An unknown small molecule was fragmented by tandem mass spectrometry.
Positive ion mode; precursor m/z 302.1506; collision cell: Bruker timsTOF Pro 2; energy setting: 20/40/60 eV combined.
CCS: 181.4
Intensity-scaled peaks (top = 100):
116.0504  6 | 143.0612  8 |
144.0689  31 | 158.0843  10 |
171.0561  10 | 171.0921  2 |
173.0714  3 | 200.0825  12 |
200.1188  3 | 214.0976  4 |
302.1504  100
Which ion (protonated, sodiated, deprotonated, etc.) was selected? [M+H]+
Predicted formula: C16H19N3O3
What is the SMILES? C1COC(COC)CN1C(=O)c1ccc(-n2ccnc2)cc1
